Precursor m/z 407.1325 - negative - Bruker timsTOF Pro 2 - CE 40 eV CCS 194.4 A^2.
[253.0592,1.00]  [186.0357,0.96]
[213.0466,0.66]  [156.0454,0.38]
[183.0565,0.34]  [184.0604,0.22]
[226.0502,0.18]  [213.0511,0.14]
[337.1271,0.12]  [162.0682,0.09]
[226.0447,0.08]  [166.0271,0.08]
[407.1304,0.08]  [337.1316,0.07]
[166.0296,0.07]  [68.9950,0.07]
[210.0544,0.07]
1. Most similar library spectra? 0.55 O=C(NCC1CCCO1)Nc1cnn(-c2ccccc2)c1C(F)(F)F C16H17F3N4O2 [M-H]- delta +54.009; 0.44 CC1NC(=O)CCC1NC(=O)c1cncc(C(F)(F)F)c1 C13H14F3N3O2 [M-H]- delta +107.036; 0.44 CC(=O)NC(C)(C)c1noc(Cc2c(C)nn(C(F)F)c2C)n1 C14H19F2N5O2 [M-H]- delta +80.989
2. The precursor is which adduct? [M-H]-
3. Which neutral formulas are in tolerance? C19H19F3N4O3 (-2.8 ppm), C16H20F4N4O4 (-5.6 ppm), C20H26FN2O2PS (-9.5 ppm); 179 CHNOPSFCl formulas within 10 ppm
4. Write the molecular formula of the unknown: C19H19F3N4O3
5. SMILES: Cc1cc(=O)c(C(=O)NC2CCCC2C(N)=O)nn1-c1ccccc1C(F)(F)F
